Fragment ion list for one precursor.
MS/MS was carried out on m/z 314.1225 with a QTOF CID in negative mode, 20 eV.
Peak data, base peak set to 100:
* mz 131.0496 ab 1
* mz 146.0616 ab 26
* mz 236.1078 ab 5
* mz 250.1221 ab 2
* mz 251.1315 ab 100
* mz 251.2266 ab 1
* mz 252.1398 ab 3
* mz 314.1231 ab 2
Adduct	[M-H]-
Neutral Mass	315.1293
Precursor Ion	C18H20NO2S-
Fragments	251.1315 C17H17NO-, 236.1078 C16H14NO-, 146.0616 C9H8NO-
Formula	C18H21NO2S
Rdbe	9
Groups	amide, benzene ring
Smiles	Cc1ccc(CC(=O)Nc2cccc(CS(C)=O)c2C)cc1
